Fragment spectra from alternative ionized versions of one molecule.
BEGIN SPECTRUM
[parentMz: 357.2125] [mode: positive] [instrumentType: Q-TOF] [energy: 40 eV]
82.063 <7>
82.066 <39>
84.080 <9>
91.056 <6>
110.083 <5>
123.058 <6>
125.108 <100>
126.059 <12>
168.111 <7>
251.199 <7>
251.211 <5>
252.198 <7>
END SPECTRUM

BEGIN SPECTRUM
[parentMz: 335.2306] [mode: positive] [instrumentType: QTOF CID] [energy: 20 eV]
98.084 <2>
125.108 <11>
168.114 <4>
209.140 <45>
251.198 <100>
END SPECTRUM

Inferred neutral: 334.2233 from 357.2125 as [M+Na]+, 334.2233 from 335.2306 as [M+H]+
Q: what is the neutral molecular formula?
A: C15H26N8O
Q: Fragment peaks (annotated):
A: from the [M+Na]+ precursor, 251.199 C12H23N6+, 125.108 C7H13N2+, 84.080 C5H10N+, 82.066 C5H8N+, 82.063 C3H9NNa+
Q: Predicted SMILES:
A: CCCCn1nnnc1CN1CCN(C(C)c2nc(C)no2)CC1
